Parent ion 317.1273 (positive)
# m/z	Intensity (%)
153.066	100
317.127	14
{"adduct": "[M+H]+", "formula": "C12H20N4O4S", "smiles": "Cc1cc(C(=O)NCCN2CCN(S(C)(=O)=O)CC2)no1", "instrument": "Orbitrap ID-X", "collision_energy": "30% (normalized)"}
